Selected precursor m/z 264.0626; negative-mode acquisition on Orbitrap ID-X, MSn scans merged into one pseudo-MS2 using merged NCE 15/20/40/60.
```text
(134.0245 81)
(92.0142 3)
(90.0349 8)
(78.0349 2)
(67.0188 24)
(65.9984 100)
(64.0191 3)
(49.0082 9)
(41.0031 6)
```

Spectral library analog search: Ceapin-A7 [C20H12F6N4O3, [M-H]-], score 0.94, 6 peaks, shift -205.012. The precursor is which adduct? [M-H]-. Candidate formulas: C11H11N3O5 (0.0 ppm), C14H16ClNS (+2.6 ppm), C6H11F4N3O4 (+4.9 ppm); 13 CHNOPSFCl formulas within 5 ppm. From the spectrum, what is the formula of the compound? C11H11N3O5. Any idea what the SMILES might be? NC(=O)C(O)CNC(=O)c1cc(-c2ccco2)on1.
